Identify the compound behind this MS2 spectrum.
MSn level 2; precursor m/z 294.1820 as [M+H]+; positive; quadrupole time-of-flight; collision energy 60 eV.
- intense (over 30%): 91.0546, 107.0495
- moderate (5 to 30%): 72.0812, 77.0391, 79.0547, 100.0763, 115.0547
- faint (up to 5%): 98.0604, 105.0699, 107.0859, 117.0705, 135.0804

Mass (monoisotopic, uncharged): 293.1739. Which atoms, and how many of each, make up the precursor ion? C15H24N3O3+. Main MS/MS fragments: 107.0495 C7H7O+, 91.0546 C7H7+, 77.0391 C6H5+. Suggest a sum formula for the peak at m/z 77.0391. C6H5+. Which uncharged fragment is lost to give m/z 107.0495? C8H17N3O2. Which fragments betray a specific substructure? 91.0546 = benzyl/tropylium, 77.0391 = phenyl. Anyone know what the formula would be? C15H23N3O3. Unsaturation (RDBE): 6. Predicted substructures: amide, urea, benzene ring. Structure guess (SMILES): CCOc1ccccc1CNC(=O)NCC(C)(C)C(N)=O.
